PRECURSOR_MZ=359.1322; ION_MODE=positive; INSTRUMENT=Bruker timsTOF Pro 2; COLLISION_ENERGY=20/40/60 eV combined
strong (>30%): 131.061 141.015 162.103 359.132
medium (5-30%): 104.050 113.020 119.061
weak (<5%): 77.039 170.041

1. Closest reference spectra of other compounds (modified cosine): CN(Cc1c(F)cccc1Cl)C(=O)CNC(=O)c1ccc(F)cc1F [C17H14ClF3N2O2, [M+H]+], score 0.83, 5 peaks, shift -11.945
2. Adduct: [M+H]+
3. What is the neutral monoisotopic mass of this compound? 358.1241
4. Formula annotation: C18H16F2N4O2
5. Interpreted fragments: 141.015 C7H3F2O+; 131.061 C8H7N2+; 119.061 C7H7N2+
6. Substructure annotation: amide; benzene ring; imidazole; aryl fluoride
7. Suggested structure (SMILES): CN(Cc1nc2ccccc2[nH]1)C(=O)CNC(=O)c1cc(F)cc(F)c1
